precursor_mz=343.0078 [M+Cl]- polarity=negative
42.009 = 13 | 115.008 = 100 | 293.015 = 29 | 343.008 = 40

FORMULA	C8H8N10S2
FRAGMENTS	293.015 C7H5N10S2-; 115.008 C2H3N4S-
SMILES	Cn1nnnc1Sc1ccc(Sc2nnnn2C)nn1
INSTRUMENT	Orbitrap ID-X
COLLISION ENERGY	NCE 15/20/60 merged
